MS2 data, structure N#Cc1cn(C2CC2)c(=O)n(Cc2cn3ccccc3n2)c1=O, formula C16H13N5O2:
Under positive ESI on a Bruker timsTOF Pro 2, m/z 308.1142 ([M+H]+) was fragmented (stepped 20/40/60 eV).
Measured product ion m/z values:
(308.116 95) <C16H14N5O2+>
(131.061 100) <C8H7N2+>
(105.046 34) <C6H5N2+>
(78.035 7)
